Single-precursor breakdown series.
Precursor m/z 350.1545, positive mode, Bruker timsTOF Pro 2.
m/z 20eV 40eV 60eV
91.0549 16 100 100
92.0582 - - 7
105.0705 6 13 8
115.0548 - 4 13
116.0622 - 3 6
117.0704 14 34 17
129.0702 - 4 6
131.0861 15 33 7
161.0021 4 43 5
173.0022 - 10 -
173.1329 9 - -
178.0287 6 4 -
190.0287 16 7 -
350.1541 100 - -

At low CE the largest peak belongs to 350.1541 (C17H24N3O3S+); by high CE, 91.0549 (C7H7+) is largest.
By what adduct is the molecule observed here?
[M+H]+
Assign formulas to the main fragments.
173.0022 C5H5N2O3S+, 161.0021 C4H5N2O3S+, 131.0861 C10H11+, 117.0704 C9H9+, 115.0548 C9H7+, 105.0705 C8H9+, 91.0549 C7H7+
Q: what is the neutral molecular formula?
C17H23N3O3S
Suggested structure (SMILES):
CCC1(Cc2ccccc2)CCCN1S(=O)(=O)c1c(N)noc1C
